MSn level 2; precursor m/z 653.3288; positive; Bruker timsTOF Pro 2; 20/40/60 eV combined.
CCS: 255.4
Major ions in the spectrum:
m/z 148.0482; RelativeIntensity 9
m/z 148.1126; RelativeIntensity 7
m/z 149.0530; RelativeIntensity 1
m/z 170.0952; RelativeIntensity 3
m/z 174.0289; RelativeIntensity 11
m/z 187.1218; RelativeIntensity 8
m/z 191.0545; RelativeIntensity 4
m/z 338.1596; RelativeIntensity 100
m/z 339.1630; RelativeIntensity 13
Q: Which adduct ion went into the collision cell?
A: [2M+Na]+
Q: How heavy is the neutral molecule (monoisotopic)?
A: 315.1695
Q: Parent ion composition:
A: C32H42N10NaO4+
Q: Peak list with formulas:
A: 338.1596 C16H21N5NaO2+; 191.0545 C6H8N4NaO2+; 170.0952 C10H13NNa+; 148.1126 C10H14N+; 148.0482 C5H7N3NaO+
Q: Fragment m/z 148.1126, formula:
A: C10H14N+
Q: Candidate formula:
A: C16H21N5O2
Q: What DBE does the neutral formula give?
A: 9
Q: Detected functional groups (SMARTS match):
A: aniline nitrogen; urea; benzene ring
Q: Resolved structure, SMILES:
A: CCCNc1ccc(CNC(=O)Nc2nccn(C)c2=O)cc1
